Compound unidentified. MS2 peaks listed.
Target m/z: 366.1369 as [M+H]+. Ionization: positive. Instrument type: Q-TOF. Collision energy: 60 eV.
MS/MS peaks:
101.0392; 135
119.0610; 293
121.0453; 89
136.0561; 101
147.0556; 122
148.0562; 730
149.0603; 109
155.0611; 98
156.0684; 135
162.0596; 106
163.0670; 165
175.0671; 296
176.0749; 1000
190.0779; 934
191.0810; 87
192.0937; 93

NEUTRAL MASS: 365.1288
PRECURSOR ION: C19H17FN5O2+
FRAGMENTS: 190.0779 C10H9FN3+; 176.0749 C10H9FN2+; 175.0671 C10H8FN2+; 163.0670 C9H8FN2+; 162.0596 C9H7FN2+; 148.0562 C9H7FN+; 147.0556 C8H7N2O+; 136.0561 C8H7FN+
FORMULA: C19H16FN5O2
RDBE: 14
GROUPS: amide; benzene ring; imidazole; aryl fluoride
SMILES: O=C(Cn1c(=O)[nH]c2ccccc21)NCc1ccc(-n2ccnc2)c(F)c1
